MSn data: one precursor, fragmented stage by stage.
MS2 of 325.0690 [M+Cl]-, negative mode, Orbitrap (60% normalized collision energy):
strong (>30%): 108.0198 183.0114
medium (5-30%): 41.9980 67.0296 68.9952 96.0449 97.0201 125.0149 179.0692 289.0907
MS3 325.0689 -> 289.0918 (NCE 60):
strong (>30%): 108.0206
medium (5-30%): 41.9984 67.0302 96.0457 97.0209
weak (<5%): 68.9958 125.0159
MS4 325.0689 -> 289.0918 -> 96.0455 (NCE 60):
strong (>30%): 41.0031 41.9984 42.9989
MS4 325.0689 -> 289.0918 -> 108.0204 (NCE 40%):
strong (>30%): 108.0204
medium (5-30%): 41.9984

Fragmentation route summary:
C11H13ClF3N4O2- -(ClH)-> C11H12F3N4O2- -(C6H6F3N3O)-> C5H6NO-
C11H13ClF3N4O2- -(ClH)-> C11H12F3N4O2- -(C7H10F3NO)-> C4H2N3O-
Formula: C11H13F3N4O2
Smiles: O=C1CCCC(C(=O)Nc2cnn(CC(F)(F)F)c2)N1
